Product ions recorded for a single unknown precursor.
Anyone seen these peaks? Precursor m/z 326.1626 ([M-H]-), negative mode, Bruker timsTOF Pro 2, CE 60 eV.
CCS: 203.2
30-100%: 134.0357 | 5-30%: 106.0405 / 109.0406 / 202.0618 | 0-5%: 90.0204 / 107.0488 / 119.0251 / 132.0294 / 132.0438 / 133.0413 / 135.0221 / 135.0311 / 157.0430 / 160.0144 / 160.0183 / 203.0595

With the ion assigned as [M-H]-, the free molecule has mass 326.1626 + 1.0073 = 327.1699.
30 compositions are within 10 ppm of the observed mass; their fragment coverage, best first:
C17H21N5O2 +1.1 ppm, 97%
C12H22ClN9 +3.7 ppm, 97%
C15H20F3N5 +8.5 ppm, 96%
C12H19F2N9 -10.0 ppm, 85%
Fragment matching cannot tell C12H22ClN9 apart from C17H21N5O2; the correct formula is C17H21N5O2 (+1.1 ppm, RDBE 10).
The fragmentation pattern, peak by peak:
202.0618 C10H8N3O2-, loss of C7H12N2
134.0357 C6H4N3O-, loss of C11H16N2O
109.0406 C5H5N2O-, loss of C12H15N3O
106.0405 C5H4N3-, loss of C12H16N2O2
Likely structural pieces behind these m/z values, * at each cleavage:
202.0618 *C(=O)Nc1ccc(NC(=O)C2CC2)nc1
109.0406 *C(=O)c1cc(*)nn1C
106.0405 *Nc1ccc(N*)nc1
Record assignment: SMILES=CC(C)c1cc(C(=O)Nc2ccc(NC(=O)C3CC3)nc2)n(C)n1; formula=C17H21N5O2
